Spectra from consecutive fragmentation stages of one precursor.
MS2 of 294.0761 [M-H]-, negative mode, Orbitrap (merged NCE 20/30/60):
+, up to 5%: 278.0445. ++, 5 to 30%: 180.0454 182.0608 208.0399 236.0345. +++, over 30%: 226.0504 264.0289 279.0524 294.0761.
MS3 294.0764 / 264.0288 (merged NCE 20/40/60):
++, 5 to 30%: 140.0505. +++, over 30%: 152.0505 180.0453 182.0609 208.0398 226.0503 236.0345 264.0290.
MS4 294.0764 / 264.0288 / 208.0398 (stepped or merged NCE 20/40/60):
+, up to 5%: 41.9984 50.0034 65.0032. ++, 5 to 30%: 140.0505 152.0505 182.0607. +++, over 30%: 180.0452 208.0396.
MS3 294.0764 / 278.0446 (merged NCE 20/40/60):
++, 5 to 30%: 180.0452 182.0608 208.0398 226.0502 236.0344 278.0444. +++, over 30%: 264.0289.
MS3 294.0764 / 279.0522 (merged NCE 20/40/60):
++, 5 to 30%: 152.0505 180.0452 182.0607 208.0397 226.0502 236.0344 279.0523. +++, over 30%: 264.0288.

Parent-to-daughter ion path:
C17H12NO4-, minus C2H6 gives C15H6NO4-, minus C2O2 gives C13H6NO2-
C17H12NO4-, minus CH4 gives C16H8NO4-
C17H12NO4-, minus CH3 gives C16H9NO4-
formula	C17H13NO4
class	Alkaloids and derivatives / Aristolactams
np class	Alkaloids / Tyrosine alkaloids / Aporphine alkaloids
smiles	COc1c(OC)c(O)c2c3c(cc4ccccc42)NC(=O)c13
name	Piperolactam D
